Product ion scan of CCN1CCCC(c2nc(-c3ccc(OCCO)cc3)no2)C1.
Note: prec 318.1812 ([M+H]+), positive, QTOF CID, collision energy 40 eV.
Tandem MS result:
84.081:439 98.097:435 112.113:999 133.041:182 140.108:266 147.056:184 191.083:290 205.061:83
CCS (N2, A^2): 192.1
